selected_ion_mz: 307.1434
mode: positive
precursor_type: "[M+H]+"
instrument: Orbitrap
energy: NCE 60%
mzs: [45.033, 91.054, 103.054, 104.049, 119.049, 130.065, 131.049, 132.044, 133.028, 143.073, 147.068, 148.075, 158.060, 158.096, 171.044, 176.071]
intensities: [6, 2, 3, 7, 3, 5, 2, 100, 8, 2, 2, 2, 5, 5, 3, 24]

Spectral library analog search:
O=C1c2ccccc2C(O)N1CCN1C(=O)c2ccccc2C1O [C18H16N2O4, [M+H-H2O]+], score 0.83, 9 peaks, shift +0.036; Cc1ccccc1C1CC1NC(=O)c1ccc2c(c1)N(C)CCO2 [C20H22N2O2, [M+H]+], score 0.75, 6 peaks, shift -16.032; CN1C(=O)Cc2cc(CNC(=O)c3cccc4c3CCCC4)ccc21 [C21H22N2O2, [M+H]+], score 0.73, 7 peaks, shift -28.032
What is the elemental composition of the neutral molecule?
C19H18N2O2
Parent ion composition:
C19H19N2O2+
Key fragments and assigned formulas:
176.071 C10H10NO2+, 158.060 C10H8NO+, 132.044 C8H6NO+, 130.065 C9H8N+, 104.049 C7H6N+, 45.033 C2H5O+
Anyone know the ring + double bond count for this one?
12
Annotated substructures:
lactam, alcohol, benzene ring, indole
Structure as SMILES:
Cn1cc(C2c3ccccc3C(=O)N2CCO)c2ccccc21
